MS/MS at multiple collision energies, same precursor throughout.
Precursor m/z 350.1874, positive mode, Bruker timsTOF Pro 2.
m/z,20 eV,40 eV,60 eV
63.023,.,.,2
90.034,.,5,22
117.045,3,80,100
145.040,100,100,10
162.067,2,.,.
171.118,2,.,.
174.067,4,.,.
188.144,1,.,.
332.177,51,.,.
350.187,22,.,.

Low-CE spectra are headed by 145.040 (C8H5N2O+); high-CE spectra are headed by 117.045 (C7H5N2+).
Q: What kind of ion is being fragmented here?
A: [M+H]+
Q: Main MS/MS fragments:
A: 332.177 C21H22N3O+, 145.040 C8H5N2O+, 117.045 C7H5N2+, 90.034 C6H4N+
Q: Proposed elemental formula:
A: C21H23N3O2
Q: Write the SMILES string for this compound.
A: O=C(c1cc2cccn2cn1)N1CCC(Cc2ccccc2CO)CC1
Q: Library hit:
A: {2-[(1-{pyrrolo[1,2-c]pyrimidine-3-carbonyl}piperidin-4-yl)methyl]phenyl}methanol
